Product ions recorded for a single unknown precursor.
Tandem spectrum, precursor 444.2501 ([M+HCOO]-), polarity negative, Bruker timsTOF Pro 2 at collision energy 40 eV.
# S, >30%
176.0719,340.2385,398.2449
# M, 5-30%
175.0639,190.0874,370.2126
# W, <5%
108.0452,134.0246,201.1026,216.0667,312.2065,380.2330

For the [M+HCOO]- case the neutral comes to 444.2501 - 44.9982 = 399.2519 Da.
Elemental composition C23H33N3O3 (-0.7 ppm, RDBE 9), picked from 46 formulas within 10 ppm.
The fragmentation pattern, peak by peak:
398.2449 C23H32N3O3-, loss of formic acid from the adduct (CH2O2)
340.2385 C21H30N3O-, loss of C3H4O4
190.0874 C11H12NO2-, loss of C13H22N2O3
176.0719 C10H10NO2-, loss of C14H24N2O3
175.0639 C10H9NO2-, loss of C14H25N2O3
Structural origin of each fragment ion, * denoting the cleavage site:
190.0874 *COc1cccc(NC(=O)C2CC2)c1
176.0719 *Oc1cccc(NC(=O)C2CC2)c1
175.0639 *Oc1cccc(NC(=O)C2CC2)c1
Output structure CC(NC(=O)COc1cccc(NC(=O)C2CC2)c1)C1CCCN(C2CCC2)C1, formula C23H33N3O3.
The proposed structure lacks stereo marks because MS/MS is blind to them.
